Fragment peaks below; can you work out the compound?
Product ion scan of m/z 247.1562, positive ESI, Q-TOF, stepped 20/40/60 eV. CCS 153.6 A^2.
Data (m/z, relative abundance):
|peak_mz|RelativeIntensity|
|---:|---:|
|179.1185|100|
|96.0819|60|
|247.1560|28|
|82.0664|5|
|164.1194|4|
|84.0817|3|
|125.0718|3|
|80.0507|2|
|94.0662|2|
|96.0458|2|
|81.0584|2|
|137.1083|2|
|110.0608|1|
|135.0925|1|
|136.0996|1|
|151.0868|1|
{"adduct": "[M+H]+", "formula": "C13H18N4O", "smiles": "Cc1cc(CN2CCCC2Cn2cccn2)no1", "name": "5-methyl-3-({2-[(1H-pyrazol-1-yl)methyl]pyrrolidin-1-yl}methyl)-1,2-oxazole"}
